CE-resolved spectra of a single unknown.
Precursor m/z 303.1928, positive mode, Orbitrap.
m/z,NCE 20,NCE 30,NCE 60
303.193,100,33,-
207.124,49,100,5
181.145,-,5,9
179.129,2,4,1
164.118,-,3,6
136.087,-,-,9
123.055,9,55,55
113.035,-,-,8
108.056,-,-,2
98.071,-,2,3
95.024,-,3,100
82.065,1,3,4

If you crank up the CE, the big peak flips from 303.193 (C15H23N6O+) to 95.024 (C4H3N2O+).
Adduct	[M+H]+
Fragments	207.124 C10H15N4O+, 123.055 C6H7N2O+, 95.024 C4H3N2O+
Formula	C15H22N6O
Smiles	CCn1cnnc1C1CCN(C(=O)c2ccnn2CC)CC1
Name	1-(1-ETHYL-1H-PYRAZOLE-5-CARBONYL)-4-(4-ETHYL-4H-1,2,4-TRIAZOL-3-YL)PIPERIDINE
